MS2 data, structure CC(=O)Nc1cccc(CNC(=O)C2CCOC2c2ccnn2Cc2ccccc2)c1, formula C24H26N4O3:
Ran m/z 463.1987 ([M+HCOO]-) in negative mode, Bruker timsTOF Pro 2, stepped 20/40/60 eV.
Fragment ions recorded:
119.0608 <5> [C7H7N2-]
134.0606 <3> [C8H8NO-]
147.0561 <5> [C8H7N2O-]
189.0666 <11> [C10H9N2O2-]
189.1028 <3> [C11H13N2O-]
197.1082 <9> [C13H13N2-]
223.0875 <5> [C14H11N2O-]
225.1029 <5> [C14H13N2O-]
231.1138 <8> [C13H15N2O2-]
345.1716 <6> [C21H21N4O-]
387.1825 <47> [C23H23N4O2-]
417.1939 <100> [C24H25N4O3-]
CCS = 222.0
